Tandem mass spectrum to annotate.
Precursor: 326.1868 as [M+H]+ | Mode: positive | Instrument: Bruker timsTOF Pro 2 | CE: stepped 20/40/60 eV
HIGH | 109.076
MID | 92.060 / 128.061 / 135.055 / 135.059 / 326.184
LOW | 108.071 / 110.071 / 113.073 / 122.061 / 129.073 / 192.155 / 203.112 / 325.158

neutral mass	325.1790
formula	C19H23N3O2
rdbe	10
smiles	Cc1cc(NC(=O)NCC2CCCOC2c2ccccc2)ccn1
